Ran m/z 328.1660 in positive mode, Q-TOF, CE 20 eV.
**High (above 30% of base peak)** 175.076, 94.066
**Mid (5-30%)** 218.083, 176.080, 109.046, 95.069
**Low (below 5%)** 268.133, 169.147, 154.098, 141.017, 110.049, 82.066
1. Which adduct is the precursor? [M+H]+
2. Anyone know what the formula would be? C18H21N3O3
3. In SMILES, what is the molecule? COc1cccc2cc(C(C)NC(=O)NCc3cccn3C)oc12
4. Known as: 3-[1-(7-methoxy-1-benzofuran-2-yl)ethyl]-1-[(1-methyl-1H-pyrrol-2-yl)methyl]urea
